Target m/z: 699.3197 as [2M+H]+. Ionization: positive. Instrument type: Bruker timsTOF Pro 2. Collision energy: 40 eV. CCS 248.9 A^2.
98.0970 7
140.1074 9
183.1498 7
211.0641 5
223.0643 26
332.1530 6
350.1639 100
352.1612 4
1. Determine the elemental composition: C18H24ClN3O2
2. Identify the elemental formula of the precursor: C36H49Cl2N6O4+
3. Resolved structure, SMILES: CC(=O)N1CCC(NC2CCN(c3ccccc3Cl)C2=O)C(C)C1
